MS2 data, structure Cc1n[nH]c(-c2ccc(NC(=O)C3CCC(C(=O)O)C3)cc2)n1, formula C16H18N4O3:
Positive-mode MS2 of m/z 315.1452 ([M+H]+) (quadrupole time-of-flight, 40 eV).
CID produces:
strong (>30%): 173.0830 [C9H9N4+] 175.0988 [C9H11N4+] 269.1407 [C15H17N4O+]
medium (5-30%): 176.0827 185.0829 [C10H9N4+] 201.0780 [C10H9N4O+] 297.1352 [C16H17N4O2+] 315.1461 [C16H19N4O3+]
CCS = 181.1
